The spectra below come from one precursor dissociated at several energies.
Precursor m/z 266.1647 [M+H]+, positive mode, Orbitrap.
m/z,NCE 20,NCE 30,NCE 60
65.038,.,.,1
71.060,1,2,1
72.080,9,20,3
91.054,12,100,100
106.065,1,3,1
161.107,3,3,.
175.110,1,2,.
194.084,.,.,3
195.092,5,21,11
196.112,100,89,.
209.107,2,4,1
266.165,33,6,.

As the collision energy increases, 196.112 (C14H14N+) gives way to 91.054 (C7H7+) as the dominant ion.
formula	C17H19N3
class	Benzenoids > Benzene and substituted derivatives > Phenylmethylamines
smiles	c1ccc(CN(CC2=NCCN2)c2ccccc2)cc1
name	antazoline
